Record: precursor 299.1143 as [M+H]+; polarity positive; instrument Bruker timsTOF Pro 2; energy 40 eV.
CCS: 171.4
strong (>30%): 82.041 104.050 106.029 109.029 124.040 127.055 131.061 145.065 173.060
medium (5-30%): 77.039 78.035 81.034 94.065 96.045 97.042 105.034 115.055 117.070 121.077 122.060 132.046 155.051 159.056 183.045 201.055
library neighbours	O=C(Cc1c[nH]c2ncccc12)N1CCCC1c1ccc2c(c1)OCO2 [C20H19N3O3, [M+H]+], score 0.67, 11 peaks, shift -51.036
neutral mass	298.1066
formula	C15H14N4O3
fragments	173.060 C11H9O2+, 145.065 C10H9O+, 124.040 C6H6NO2+, 106.029 C6H4NO+, 82.041 C3H4N3+
smiles	N(Cc1c[nH]nn1)C(=O)c1occc1COc1ccccc1
name	3-(phenoxymethyl)-N-[(1H-1,2,3-triazol-4-yl)methyl]furan-2-carboxamide
